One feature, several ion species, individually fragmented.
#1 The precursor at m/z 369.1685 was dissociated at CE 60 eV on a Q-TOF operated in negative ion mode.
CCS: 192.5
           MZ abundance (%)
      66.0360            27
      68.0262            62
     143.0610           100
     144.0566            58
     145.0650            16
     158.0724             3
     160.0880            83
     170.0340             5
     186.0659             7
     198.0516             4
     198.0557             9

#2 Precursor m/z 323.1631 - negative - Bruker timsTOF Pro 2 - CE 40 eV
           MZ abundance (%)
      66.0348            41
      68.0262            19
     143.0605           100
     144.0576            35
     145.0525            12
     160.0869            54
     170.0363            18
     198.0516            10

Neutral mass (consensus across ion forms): 324.1703 from 369.1685 as [M+HCOO]-, 324.1704 from 323.1631 as [M-H]-
FORMULA	C17H20N6O
FRAGMENTS	from the [M+HCOO]- precursor, 160.0880 C9H10N3-; 144.0566 C8H6N3-; 143.0610 C9H7N2-; 68.0262 C2H2N3-; 66.0360 C4H4N-
SMILES	CC(NC(=O)NCCn1cccc1)c1cccc(-n2cncn2)c1
